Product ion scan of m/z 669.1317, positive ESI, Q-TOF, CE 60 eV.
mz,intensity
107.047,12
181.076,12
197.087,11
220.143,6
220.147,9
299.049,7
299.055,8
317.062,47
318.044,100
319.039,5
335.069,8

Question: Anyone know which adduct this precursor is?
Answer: [2M+H]+
Question: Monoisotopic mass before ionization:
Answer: 334.0623
Question: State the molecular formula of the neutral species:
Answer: C15H14N2O5S
Question: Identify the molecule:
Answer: 4-{[(3-carbamoylphenyl)methyl]sulfamoyl}benzoic acid
Question: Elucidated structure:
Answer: NC(=O)c1cccc(CNS(=O)(=O)c2ccc(C(=O)O)cc2)c1
